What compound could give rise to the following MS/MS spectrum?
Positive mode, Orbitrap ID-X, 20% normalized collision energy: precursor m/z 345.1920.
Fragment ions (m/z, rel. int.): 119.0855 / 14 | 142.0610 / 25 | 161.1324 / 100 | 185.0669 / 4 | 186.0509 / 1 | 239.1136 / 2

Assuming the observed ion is [M+H]+, M is 345.1920 - 1.0073 = 344.1847 Da.
Note: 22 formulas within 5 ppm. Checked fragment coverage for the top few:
C16H26F2N4S +0.3 ppm, 82%
C18H24N4O3 -0.3 ppm, 99%
C12H25N8O2P +2.7 ppm, 95%
C15H25FN4O4 -3.7 ppm, 100%
C11H21FN10O2 +4.1 ppm, 95%
Fragment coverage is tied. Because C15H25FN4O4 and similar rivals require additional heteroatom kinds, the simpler C18H24N4O3 is chosen (-0.3 ppm; RDBE 9).
Diagnostic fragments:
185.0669 C6H9N4O3+, loss of C12H16
161.1324 C12H17+, loss of C6H8N4O3
142.0610 C5H8N3O2+, loss of C13H17NO
119.0855 C9H11+, loss of C9H14N4O3
Fragmentation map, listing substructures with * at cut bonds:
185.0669 *NC(=O)N1CC2(C1)NC(=O)NC2=O
161.1324 *C(c1ccc(CC)cc1)C(C)C
142.0610 *N1CC2(C1)NC(=O)NC2=O
119.0855 *C(*)c1ccc(CC)cc1
Result: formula C18H24N4O3, SMILES CCc1ccc(C(NC(=O)N2CC3(C2)NC(=O)NC3=O)C(C)C)cc1
